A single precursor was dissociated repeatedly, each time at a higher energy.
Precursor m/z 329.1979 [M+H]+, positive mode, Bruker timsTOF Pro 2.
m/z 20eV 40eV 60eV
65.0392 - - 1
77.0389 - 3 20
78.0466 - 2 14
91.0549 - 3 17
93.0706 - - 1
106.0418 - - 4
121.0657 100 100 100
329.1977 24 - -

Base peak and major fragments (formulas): 121.0657 C8H9O+; 91.0549 C7H7+; 78.0466 C6H6+; 77.0389 C6H5+
Determine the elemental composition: C18H24N4O2
Please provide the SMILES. COc1ccc(Cn2ccc(NC(=O)N3CCCC3(C)C)n2)cc1
Chemical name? N-{1-[(4-methoxyphenyl)methyl]-1H-pyrazol-3-yl}-2,2-dimethylpyrrolidine-1-carboxamide
